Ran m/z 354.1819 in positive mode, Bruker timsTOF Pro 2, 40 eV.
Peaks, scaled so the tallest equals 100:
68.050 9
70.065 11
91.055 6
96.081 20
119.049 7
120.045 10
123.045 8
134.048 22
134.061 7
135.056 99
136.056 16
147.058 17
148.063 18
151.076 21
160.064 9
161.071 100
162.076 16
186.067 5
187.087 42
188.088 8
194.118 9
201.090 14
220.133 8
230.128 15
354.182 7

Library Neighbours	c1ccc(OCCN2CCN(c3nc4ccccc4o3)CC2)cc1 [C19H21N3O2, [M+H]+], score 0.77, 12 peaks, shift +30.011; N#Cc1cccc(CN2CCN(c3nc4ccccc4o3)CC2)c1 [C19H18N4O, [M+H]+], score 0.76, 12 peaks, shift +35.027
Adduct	[M+H]+
Formula	C20H23N3O3
Precursor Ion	C20H24N3O3+
Fragments	230.128 C13H16N3O+, 187.087 C11H11N2O+, 161.071 C9H9N2O+, 151.076 C9H11O2+, 148.063 C8H8N2O+, 135.056 C7H7N2O+, 134.048 C7H6N2O+, 96.081 C6H10N+
Groups	methoxy; tertiary amine; benzene ring; piperazine
Smiles	COc1ccc(OCCN2CCN(c3nc4ccccc4o3)CC2)cc1
